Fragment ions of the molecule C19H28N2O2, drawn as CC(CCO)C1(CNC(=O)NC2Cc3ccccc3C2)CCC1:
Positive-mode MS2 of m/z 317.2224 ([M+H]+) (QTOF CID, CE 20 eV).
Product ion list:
[134.0969, 1.00], [158.1544, 0.40], [123.1173, 0.30], [317.2226, 0.26], [81.0698, 0.22], [117.0702, 0.18], [177.1026, 0.12], [95.0861, 0.05]
CCS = 175.8
